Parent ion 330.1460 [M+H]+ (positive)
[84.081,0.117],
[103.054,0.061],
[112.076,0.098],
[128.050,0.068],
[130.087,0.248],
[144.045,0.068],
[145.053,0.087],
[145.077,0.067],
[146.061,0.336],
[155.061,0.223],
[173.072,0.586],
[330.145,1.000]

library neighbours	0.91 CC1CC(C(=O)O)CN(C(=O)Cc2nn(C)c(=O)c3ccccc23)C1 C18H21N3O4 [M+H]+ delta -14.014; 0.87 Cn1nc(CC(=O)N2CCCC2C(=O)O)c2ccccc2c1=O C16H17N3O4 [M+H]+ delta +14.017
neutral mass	329.1376
formula	C17H19N3O4
fragments	173.072 C10H9N2O+, 155.061 C10H7N2+, 130.087 C6H12NO2+
smiles	Cn1nc(CC(=O)N2CCC(C)(C(=O)O)C2)c2ccccc2c1=O
name	3-methyl-1-[2-(3-methyl-4-oxo-3,4-dihydrophthalazin-1-yl)acetyl]pyrrolidine-3-carboxylic acid
instrument	Bruker timsTOF Pro 2
collision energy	stepped 20/40/60 eV
ccs	241.6
